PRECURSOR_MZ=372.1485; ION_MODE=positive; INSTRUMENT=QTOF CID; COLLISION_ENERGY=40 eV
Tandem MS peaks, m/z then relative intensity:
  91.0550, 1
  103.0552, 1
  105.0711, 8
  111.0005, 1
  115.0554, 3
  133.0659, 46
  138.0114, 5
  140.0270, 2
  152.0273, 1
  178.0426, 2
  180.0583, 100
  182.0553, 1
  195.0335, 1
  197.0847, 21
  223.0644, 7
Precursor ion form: [M+H]+. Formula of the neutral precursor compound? C20H22ClN3O2. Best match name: 1-[1-(3-chlorophenyl)pyrrolidin-3-yl]-3-[(1R,2S)-2-hydroxy-2,3-dihydro-1H-inden-1-yl]urea. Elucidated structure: O=C(NC1CCN(c2cccc(Cl)c2)C1)NC1c2ccccc2CC1O.
